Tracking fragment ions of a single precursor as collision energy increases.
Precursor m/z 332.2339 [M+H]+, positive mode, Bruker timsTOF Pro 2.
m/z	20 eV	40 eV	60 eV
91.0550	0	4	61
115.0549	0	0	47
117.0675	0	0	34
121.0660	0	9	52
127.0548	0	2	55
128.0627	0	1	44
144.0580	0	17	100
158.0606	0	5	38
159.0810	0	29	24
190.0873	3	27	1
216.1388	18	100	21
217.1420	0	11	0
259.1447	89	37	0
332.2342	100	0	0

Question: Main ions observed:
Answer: 259.1447 C15H19N2O2+, 216.1388 C14H18NO+, 190.0873 C11H12NO2+, 159.0810 C11H11O+, 158.0606 C10H8NO+, 128.0627 C10H8+, 127.0548 C10H7+, 121.0660 C8H9O+
Question: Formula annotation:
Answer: C19H29N3O2
Question: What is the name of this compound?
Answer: 1-[1-cyclopropyl-2-(3-methoxyphenyl)pyrrolidin-3-yl]-3-methyl-3-(propan-2-yl)urea
Question: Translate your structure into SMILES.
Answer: COc1cccc(C2C(NC(=O)N(C)C(C)C)CCN2C2CC2)c1
